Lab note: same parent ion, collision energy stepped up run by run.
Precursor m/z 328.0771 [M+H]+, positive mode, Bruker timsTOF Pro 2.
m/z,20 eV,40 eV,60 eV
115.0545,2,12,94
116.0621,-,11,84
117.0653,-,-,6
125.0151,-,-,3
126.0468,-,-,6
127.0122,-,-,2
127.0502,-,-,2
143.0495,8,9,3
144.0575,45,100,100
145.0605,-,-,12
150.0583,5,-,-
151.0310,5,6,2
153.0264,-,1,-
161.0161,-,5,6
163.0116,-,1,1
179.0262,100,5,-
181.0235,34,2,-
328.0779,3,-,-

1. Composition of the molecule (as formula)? C15H18ClNO3S
2. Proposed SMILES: O=C(NC1CCS(=O)(=O)CC1)C1CC1c1ccc(Cl)cc1
